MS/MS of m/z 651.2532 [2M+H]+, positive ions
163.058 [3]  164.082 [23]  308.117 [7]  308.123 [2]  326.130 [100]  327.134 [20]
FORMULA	C18H16FN3O2
SMILES	O=C(Nc1cc2n(n1)CCCC2)c1occc1-c1ccc(F)cc1
INSTRUMENT	Bruker timsTOF Pro 2
COLLISION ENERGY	20/40/60 eV combined
CCS	241.8
